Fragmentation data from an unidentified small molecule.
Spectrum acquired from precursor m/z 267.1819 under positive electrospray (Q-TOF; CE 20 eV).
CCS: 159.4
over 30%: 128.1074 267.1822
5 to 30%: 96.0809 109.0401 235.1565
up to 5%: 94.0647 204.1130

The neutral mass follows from [M+H]+ as 267.1819 - 1.0073 = 266.1746 Da.
Candidate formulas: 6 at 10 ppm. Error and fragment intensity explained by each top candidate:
C13H22N4O2 +1.3 ppm, 99%
C10H23FN4O3 -3.0 ppm, 77%
C8H23ClN8 +4.5 ppm, 79%
C11H27N2O3P -4.9 ppm, 77%
C8H23ClN8 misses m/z 235.1565; C13H22N4O2 gets it as C12H19N4O+.
Most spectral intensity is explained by C13H22N4O2; it sits at +1.3 ppm with RDBE 5.
Formulas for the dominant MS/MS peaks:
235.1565 C12H19N4O+, loss of methanol (CH4O)
128.1074 C7H14NO+, loss of C6H9N3O
109.0401 C5H5N2O+, loss of C8H18N2O
96.0809 C6H10N+, loss of C7H13N3O2
Fragment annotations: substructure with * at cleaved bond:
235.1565 *C1CC(CN(C)C(=O)c2cnn(C)c2)N(C)C1
128.1074 *CC1CC(OC)CN1C
109.0401 *C(=O)c1cnn(C)c1
96.0809 *CC1CC(*)CN1C
The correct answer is N-{[(2S,4S)-4-methoxy-1-methylpyrrolidin-2-yl]methyl}-N,1-dimethyl-1H-pyrazole-4-carboxamide, C13H22N4O2, SMILES COC1CC(CN(C)C(=O)c2cnn(C)c2)N(C)C1.
